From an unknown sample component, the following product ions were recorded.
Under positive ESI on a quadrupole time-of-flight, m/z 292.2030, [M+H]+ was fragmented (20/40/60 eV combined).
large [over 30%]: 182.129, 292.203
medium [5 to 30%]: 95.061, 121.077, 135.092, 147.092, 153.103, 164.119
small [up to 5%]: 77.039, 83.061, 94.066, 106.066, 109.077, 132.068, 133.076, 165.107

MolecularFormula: C16H25N3O2. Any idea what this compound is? 3-cyclobutyl-1-[(3S,4R)-3-(hydroxymethyl)-4-(1-methyl-1H-pyrazol-4-yl)pyrrolidin-1-yl]propan-1-one. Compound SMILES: OCC1CN(C(=O)CCC2CCC2)CC1c1cnn(C)c1.
